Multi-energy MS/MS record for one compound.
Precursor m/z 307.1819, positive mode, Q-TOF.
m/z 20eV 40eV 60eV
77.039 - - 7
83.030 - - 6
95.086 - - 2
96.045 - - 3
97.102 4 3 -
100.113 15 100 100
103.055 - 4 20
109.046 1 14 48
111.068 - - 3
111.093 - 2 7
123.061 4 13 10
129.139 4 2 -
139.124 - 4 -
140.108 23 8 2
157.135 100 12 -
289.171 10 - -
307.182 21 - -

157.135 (C8H17N2O+) rules the low-energy spectrum, and 100.113 (C6H14N+) rules the high-energy one.
adduct	[M+H]+
formula	C17H23FN2O2
smiles	CCC1(CC)CNC(=O)C1NC(=O)CCc1ccc(F)cc1
